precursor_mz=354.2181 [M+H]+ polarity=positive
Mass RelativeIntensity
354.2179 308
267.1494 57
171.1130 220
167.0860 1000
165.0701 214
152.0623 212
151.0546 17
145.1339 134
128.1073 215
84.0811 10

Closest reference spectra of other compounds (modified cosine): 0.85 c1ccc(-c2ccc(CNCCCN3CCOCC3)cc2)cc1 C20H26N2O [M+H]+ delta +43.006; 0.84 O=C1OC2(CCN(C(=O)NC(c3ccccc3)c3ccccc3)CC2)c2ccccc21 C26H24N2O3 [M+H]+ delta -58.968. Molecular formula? C21H27N3O2. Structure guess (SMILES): CC(CN1CCOCC1)NC(=O)NC(c1ccccc1)c1ccccc1. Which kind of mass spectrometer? Bruker timsTOF Pro 2. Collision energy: 20/40/60 eV combined. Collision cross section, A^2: 189.5.
